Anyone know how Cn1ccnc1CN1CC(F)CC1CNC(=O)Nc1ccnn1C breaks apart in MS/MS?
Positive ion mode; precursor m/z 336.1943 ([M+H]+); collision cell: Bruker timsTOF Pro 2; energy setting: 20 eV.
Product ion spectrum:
- ABUNDANT: 213.152 / 336.195
- LESS ABUNDANT: 95.061 / 124.051 / 196.125 / 218.104 / 239.131
